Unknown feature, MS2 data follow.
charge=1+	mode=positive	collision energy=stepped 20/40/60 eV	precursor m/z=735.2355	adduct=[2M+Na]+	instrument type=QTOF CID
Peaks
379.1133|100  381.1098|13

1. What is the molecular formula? C16H24N2O3S2
2. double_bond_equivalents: 6
3. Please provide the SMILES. O=C(C1CCN(S(=O)(=O)c2cccs2)CC1)N1CCCCCC1
4. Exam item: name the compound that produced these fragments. 1-[1-(thiophene-2-sulfonyl)piperidine-4-carbonyl]azepane
